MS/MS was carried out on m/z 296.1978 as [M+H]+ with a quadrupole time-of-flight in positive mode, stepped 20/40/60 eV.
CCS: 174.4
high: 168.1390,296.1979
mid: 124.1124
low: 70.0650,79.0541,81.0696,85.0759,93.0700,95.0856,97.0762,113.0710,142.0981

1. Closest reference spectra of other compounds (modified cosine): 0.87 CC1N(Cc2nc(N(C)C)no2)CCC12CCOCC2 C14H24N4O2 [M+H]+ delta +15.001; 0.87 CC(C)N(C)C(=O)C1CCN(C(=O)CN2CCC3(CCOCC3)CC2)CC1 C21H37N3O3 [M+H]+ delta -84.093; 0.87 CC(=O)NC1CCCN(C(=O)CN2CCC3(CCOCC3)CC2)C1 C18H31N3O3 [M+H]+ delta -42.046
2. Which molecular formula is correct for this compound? C15H25N3O3
3. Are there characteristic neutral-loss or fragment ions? 70.0650 = pyrrolinium (proline/pyrrolidine immonium)
4. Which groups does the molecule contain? amide; lactam; tertiary amine; piperazine; pyrrolidine
5. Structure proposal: CC1N(CC(=O)N2CCNC(=O)C2)CCC12CCOCC2
